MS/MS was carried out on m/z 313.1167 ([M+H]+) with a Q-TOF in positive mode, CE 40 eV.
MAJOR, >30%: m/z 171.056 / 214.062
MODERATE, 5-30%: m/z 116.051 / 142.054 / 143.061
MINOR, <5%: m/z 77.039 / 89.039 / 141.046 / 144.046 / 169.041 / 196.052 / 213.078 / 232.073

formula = C13H12N8O2
groups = amide, benzene ring, pyrazole
name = 1-phenyl-N3-[(1H-1,2,3,4-tetrazol-5-yl)methyl]-1H-pyrazole-3,5-dicarboxamide
smiles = NC(=O)c1cc(C(=O)NCc2nnn[nH]2)nn1-c1ccccc1
